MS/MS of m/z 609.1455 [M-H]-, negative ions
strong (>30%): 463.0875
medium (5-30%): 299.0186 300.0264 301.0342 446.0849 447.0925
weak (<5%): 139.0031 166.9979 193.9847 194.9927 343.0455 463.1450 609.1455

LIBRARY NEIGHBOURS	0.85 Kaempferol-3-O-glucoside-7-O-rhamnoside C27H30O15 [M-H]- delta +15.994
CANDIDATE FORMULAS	C27H30O16 (-1.0 ppm), C20H29F2N8O8PS (-1.1 ppm), C16H23F5N10O10 (+1.5 ppm), C30H24Cl2N10O (+2.6 ppm); 511 CHNOPSFCl formulas within 5 ppm
FORMULA	C27H30O16
PRECURSOR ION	C27H29O16-
NEUTRAL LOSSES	C6H10O4 (an anhydro-deoxyhexose) to 463.0875
CLASS	Phenylpropanoids and polyketides > Flavonoids
NP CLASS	Shikimates and Phenylpropanoids; Flavonoids
NAME	Sinocrassoside C1
SMILES	c1(-c2ccc(O)cc2)oc2c(O)c(OC3OC(C)C(O)C(O)C3O)cc(O)c2c(=O)c1OC1OC(CO)C(O)C(O)C1O
MAIN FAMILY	Crassulaceae
INSTRUMENT	Orbitrap ID-X
COLLISION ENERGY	30% (normalized)
